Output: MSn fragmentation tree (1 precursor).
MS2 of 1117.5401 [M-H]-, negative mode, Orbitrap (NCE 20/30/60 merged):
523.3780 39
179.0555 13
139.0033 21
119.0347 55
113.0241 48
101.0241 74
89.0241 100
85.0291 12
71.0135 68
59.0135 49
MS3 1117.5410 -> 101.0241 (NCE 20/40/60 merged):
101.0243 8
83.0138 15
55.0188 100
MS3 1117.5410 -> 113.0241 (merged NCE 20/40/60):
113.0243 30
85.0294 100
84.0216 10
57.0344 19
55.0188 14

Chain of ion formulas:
C54H85O24- -(C50H80O21)-> C4H5O3-
C54H85O24- -(C49H80O21)-> C5H5O3-
Formula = C54H86O24
Class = Prenol lipids / Terpene glycosides
Smiles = CC1(C)CCC2(C(=O)OC3OC(CO)C(O)C(O)C3O)CCC3(C)C(=CCC4C5(C)CCC(OC6OC(C(=O)O)C(OC7OC(CO)C(O)C(O)C7O)C(O)C6OC6OC(CO)C(O)C(O)C6O)C(C)(C)C5CCC43C)C2C1
Reported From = Polyscias fruticosa
